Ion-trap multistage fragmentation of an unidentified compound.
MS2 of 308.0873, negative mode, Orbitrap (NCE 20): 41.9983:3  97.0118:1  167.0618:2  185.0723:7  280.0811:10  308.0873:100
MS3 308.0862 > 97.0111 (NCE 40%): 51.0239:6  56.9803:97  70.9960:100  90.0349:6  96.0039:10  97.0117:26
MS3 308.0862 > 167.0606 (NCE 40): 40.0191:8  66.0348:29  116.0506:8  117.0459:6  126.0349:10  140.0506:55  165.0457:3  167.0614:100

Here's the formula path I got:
C17H14N3OS- -(C12H9N3O)-> C5H5S-
C17H14N3OS- -(C6H7NOS)-> C11H7N2-
1. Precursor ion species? [M-H]-
2. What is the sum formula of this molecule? C17H15N3OS
3. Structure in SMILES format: Cc1ccsc1C=NNC(=O)c1ccc(-n2cccc2)cc1
